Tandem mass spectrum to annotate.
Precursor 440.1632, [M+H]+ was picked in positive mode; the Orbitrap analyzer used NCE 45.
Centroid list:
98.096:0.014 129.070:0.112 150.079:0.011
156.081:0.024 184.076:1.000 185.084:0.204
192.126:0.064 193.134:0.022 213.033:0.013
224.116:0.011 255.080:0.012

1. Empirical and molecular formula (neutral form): C23H25N3O4S
2. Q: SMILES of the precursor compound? c1(Oc2ccccc2)ccc(NS(=O)(=O)c2cc3n(c2)CCCN(C(C)C)C3=O)cc1
3. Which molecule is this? 1-OXO-N-(4-PHENOXYPHENYL)-2-(PROPAN-2-YL)-1H,2H,3H,4H,5H-PYRROLO[1,2-A][1,4]DIAZEPINE-8-SULFONAMIDE
